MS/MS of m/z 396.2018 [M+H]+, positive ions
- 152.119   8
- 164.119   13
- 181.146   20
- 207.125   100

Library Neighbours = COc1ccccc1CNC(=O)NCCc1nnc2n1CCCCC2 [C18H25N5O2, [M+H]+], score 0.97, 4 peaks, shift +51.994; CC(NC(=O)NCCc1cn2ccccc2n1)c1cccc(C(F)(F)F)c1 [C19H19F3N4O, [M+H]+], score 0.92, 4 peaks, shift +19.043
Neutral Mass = 395.1933
Candidate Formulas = C16H34ClN5S2 (+0.3 ppm), C19H24F3N5O (+3.1 ppm), C21H27F2NO4 (+9.4 ppm); 65 CHNOPSFCl formulas within 10 ppm
Formula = C19H24F3N5O
Smiles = CC(NC(=O)NCCc1nnc2n1CCCCC2)c1ccc(C(F)(F)F)cc1
Instrument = Bruker timsTOF Pro 2
Collision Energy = 40 eV
Ccs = 179.3
